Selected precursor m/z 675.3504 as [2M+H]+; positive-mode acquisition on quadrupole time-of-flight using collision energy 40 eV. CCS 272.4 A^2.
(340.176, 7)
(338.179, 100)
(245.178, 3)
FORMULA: C18H27NO3S
FRAGMENTS: 338.179 C18H28NO3S+
